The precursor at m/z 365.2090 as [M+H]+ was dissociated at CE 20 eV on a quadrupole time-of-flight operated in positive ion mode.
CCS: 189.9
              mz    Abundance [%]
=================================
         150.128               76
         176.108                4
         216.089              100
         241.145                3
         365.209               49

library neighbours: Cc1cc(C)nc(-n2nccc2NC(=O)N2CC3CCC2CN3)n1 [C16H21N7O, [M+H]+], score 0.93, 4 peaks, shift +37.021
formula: C20H24N6O
smiles: c1cnn(-c2nc(C)cc(C)n2)c1NC(=O)N1CC2C3C=CC(CC3)C2C1
